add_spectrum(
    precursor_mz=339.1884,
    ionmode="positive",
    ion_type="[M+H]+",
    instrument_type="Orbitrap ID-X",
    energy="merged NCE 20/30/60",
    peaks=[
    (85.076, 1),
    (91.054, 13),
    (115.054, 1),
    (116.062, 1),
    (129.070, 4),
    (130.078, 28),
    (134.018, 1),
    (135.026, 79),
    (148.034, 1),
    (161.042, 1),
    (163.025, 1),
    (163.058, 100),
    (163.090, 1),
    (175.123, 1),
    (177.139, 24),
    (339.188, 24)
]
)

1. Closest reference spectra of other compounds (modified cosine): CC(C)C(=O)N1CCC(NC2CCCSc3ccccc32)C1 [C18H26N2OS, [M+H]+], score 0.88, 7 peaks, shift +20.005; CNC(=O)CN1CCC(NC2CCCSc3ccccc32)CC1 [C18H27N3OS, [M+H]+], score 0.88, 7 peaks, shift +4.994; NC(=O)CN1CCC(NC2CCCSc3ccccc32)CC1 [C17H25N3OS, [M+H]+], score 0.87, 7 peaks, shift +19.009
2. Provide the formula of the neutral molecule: C21H26N2S
3. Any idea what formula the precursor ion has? C21H27N2S+
4. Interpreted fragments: 177.139 C11H17N2+, 163.058 C10H11S+, 135.026 C8H7S+, 130.078 C10H10+, 91.054 C7H7+
5. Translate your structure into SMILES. S1CCCC(N2CCN(Cc3ccccc3)CC2)c2ccccc21
